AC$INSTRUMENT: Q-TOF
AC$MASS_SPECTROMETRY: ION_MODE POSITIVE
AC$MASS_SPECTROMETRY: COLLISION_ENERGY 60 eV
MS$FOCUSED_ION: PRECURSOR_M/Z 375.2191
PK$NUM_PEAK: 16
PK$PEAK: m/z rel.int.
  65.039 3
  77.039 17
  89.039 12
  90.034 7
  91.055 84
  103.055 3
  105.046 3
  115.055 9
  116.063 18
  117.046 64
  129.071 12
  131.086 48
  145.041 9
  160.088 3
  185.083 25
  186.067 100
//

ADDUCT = [M+H-H2O]+
FORMULA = C23H28N4O2
RDBE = 12
GROUPS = amide; benzene ring; pyridine; piperidine; pyrrolidine
SMILES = CC1CCN(c2cc(C(=O)NC3CCN(C(=O)c4ccccc4)CC3)ccn2)C1
